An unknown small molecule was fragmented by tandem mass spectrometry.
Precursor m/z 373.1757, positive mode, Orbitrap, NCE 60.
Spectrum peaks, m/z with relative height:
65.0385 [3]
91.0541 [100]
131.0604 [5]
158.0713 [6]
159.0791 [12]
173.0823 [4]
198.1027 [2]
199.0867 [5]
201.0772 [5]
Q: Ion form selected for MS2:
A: [M+H]+
Q: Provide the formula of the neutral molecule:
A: C21H20N6O
Q: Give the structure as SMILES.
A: n1(-c2ccc(CNC(=O)c3cnn(Cc4ccccc4)c3C)cn2)ccnc1
